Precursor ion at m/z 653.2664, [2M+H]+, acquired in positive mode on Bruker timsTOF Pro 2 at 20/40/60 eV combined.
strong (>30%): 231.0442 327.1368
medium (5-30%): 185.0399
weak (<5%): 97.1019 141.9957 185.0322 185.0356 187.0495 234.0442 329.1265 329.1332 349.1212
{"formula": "C15H22N2O4S", "smiles": "CN(CC(=O)OC1CCCCCC1)S(=O)(=O)c1cccnc1", "name": "cycloheptyl 2-(N-methylpyridine-3-sulfonamido)acetate"}
